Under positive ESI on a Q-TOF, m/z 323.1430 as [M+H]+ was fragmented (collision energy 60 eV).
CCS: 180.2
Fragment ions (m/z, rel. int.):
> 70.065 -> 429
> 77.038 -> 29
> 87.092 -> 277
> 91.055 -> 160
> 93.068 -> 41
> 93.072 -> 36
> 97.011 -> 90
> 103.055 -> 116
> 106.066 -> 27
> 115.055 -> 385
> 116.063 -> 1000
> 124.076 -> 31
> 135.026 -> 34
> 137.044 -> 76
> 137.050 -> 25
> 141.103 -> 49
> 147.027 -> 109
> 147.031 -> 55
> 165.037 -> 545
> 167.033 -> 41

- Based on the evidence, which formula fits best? C16H22N2O3S
- Connectivity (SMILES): NC1CCN(C(=O)CCS(=O)(=O)c2ccc3c(c2)CCC3)C1
